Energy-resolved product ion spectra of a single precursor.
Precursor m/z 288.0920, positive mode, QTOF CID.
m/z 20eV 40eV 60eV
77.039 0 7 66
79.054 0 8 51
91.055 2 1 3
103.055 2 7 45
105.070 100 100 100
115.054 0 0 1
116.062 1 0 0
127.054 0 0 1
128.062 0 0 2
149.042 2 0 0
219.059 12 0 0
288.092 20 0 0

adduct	[M+H]+
formula	C13H13N5OS
smiles	c1ccc(CCSc2nnc(Cn3cncn3)o2)cc1
